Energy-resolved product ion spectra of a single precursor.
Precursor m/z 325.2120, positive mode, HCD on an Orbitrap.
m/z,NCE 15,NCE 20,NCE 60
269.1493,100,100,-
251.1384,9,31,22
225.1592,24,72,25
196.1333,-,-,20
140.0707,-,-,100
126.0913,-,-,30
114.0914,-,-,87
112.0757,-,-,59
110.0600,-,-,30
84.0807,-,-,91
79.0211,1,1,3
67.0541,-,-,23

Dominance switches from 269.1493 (C13H21N2O4+) to 140.0707 (C7H10NO2+) across the collision energy range.
1. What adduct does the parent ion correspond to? [M+H]+
2. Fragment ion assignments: 269.1493 C13H21N2O4+; 251.1384 C13H19N2O3+; 225.1592 C12H21N2O2+; 196.1333 C11H18NO2+; 140.0707 C7H10NO2+; 126.0913 C7H12NO+; 114.0914 C6H12NO+; 112.0757 C6H10NO+
3. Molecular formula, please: C17H28N2O4
4. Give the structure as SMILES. CC(C)(C)OC(=O)N1CCCC(C(=O)N2CC3COCC3C2)C1
